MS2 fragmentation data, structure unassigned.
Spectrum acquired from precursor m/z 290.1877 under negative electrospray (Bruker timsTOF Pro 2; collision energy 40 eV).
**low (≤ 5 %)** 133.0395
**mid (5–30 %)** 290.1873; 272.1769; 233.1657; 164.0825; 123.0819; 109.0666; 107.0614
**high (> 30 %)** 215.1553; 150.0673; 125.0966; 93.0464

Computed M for [M-H]-: 290.1877 + 1.0073 = 291.1950
Formula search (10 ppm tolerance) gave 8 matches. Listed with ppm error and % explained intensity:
C16H25N3O2 +1.0 ppm, 53%
C9H25N9S -1.3 ppm, 6%
C9H22FN9O +6.3 ppm, 29%
C14H24F3N3 +9.4 ppm, 6%
The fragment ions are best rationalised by C16H25N3O2 (delta +1.0 ppm, RDBE 6).
Fragment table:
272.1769 C16H22N3O-, loss of water (H2O)
215.1553 C14H19N2-, loss of C2H5NO2
164.0825 C8H10N3O-, loss of C8H14O
150.0673 C7H8N3O-, loss of C9H16O
125.0966 C8H13O-, loss of C8H11N3O
123.0819 C8H11O-, loss of C8H13N3O
109.0666 C7H9O-, loss of C9H15N3O
107.0614 C6H7N2-, loss of C10H17NO2
93.0464 C5H5N2-, loss of C11H19NO2
Structural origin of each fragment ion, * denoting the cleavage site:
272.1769 *C1(CNc2ncccc2C(=O)NC)CCCC(C)(C)C1
215.1553 *c1cccnc1NCC1(*)CCCC(C)(C)C1
164.0825 *CNc1ncccc1C(=O)NC
150.0673 *Nc1ncccc1C(=O)NC
Assigned: 2-{[(1-hydroxy-3,3-dimethylcyclohexyl)methyl]amino}-N-methylpyridine-3-carboxamide / C16H25N3O2 / CNC(=O)c1cccnc1NCC1(O)CCCC(C)(C)C1
Isomeric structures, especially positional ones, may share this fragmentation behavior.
